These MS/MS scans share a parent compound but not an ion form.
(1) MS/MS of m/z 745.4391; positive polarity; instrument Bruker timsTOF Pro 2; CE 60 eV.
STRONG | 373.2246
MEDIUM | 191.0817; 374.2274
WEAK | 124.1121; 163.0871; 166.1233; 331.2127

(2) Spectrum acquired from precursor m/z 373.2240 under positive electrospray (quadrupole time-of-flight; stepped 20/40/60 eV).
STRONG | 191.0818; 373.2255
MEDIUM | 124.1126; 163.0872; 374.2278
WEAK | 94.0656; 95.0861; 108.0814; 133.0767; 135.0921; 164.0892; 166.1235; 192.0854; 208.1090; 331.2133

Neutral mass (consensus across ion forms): 372.2159 from 745.4391 as [2M+H]+; 372.2167 from 373.2240 as [M+H]+
Proposed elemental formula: C20H28N4O3
What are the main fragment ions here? from the [2M+H]+ precursor, 373.2246 C20H29N4O3+; 331.2127 C18H27N4O2+; 191.0817 C10H11N2O2+
SMILES: C1CN(c2cncc(C(=O)NC3CCCC4CN(C(C)=O)CC43)c2)CCO1
